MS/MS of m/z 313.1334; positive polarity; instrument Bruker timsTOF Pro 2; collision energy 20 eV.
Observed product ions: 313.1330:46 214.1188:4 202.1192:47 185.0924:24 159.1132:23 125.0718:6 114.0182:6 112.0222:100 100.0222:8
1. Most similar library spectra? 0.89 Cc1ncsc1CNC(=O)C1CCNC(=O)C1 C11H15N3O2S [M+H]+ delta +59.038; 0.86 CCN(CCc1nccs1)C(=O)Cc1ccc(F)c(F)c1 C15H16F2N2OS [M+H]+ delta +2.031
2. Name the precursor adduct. [M+H]+
3. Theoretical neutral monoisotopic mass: 312.1256
4. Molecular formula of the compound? C13H20N4O3S
5. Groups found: amide; methoxy; urea; piperazine; thiazole
6. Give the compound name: 4-(2-methoxyacetyl)-N-[(2-methyl-1,3-thiazol-5-yl)methyl]piperazine-1-carboxamide
7. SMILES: c1(C)ncc(CNC(=O)N2CCN(C(=O)COC)CC2)s1
